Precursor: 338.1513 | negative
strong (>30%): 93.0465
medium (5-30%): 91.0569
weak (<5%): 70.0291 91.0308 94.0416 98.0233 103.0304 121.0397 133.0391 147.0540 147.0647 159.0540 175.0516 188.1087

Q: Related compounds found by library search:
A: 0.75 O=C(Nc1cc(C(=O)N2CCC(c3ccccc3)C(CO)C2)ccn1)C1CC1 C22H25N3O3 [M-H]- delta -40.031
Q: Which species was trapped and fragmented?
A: [M-H]-
Q: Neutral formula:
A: C19H21N3O3
Q: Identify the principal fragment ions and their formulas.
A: 147.0540 C8H7N2O-, 121.0397 C6H5N2O-
Q: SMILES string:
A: O=C(Nc1cnccc1CO)C1CC(=O)N(CCc2ccccc2)C1
Q: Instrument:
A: Bruker timsTOF Pro 2
Q: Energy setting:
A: 60 eV
Q: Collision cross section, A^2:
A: 185.3
